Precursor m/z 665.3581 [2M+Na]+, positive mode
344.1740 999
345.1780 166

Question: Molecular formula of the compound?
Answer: C20H23N3O
Question: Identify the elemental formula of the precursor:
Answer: C40H46N6NaO2+
Question: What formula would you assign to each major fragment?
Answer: 344.1740 C20H23N3NaO+
Question: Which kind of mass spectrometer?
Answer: Bruker timsTOF Pro 2
Question: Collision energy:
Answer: 60 eV
Question: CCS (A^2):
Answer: 259.4
